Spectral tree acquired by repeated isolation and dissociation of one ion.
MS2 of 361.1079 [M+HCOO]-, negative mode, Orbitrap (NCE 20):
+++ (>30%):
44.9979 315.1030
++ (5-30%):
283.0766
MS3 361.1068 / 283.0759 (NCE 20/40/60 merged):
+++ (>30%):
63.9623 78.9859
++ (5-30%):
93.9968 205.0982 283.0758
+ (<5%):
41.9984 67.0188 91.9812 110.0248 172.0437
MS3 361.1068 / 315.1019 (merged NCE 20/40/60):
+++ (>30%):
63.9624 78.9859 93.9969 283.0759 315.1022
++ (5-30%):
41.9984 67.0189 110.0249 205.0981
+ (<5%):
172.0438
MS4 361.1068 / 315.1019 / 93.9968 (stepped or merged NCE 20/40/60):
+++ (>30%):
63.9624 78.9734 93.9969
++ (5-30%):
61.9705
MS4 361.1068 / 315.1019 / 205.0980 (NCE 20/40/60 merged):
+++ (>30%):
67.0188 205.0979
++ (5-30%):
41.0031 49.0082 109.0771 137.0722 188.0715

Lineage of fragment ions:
C14H21N2O7S-, minus C2H6O3 gives C12H15N2O4S-
C14H21N2O7S-, minus CH2O2 gives C13H19N2O5S-, minus C12H15NO3 gives CH4NO2S-
C14H21N2O7S-, minus CH2O2 gives C13H19N2O5S-, minus C2H6O3S gives C11H13N2O2-
1. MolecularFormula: C13H20N2O5S
2. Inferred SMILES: COC1(CNC(=O)c2ccoc2)CCN(S(C)(=O)=O)CC1
